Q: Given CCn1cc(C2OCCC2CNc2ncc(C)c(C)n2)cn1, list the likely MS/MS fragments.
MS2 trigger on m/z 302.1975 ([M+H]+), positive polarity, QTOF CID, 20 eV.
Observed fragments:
# tall
136.087 [C7H10N3+]
# medium
302.198 [C16H24N5O+], 179.118 [C10H15N2O+], 167.118 [C9H15N2O+]
Collision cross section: 172.2
